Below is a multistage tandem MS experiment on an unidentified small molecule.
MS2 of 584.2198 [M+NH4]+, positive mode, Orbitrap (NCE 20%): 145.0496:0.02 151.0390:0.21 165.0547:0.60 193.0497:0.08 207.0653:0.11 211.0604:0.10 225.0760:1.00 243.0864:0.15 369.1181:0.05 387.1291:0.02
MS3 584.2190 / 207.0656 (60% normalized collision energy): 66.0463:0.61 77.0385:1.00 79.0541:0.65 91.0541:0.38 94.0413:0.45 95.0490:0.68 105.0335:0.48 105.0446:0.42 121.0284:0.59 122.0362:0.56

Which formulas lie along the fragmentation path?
C23H38NO16+, minus C12H27NO12 gives C11H11O4+
formula: C23H34O16
class: Terpene glycosides
smiles: CC=C1C(OC2OC(CO)C(O)C(O)C2O)OC=C(C(=O)OC)C1CC(=O)OC1OC(CO)C(O)C(O)C1O
name: Methyl glucooleoside
main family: Oleaceae
